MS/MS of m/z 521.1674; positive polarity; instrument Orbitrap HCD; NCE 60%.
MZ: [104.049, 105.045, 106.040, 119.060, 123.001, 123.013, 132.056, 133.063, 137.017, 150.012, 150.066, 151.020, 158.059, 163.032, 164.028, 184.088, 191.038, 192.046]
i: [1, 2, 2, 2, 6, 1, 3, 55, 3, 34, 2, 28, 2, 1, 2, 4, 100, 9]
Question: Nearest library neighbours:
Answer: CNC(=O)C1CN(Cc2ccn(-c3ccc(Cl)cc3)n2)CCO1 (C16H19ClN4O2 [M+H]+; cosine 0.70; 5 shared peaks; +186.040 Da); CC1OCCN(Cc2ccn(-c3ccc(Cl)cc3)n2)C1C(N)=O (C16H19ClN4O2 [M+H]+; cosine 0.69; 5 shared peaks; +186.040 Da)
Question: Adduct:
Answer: [M+H]+
Question: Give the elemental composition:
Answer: C27H28N4O3S2
Question: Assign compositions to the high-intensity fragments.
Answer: 192.046 C8H8N4S+, 191.038 C8H7N4S+, 184.088 C13H12O+
Question: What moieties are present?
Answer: sulfone, thioether, benzene ring, pyridine
Question: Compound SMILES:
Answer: Cc1cc(OCc2nnc(SC3CCCC3)n2-c2cccnc2)ccc1-c1ccc(S(C)(=O)=O)cc1
